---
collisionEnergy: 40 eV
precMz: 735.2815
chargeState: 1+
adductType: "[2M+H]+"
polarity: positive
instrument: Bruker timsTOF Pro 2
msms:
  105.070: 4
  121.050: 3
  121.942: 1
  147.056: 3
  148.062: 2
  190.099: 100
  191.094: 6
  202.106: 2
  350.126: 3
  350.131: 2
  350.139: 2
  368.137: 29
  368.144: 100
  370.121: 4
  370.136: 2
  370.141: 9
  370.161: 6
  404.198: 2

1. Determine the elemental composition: C20H21N3O2S
2. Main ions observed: 190.099 C10H12N3O+, 147.056 C8H7N2O+, 105.070 C8H9+
3. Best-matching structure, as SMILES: CN(Cc1nc2ccccc2c(=O)[nH]1)C(=O)CSCCc1ccccc1
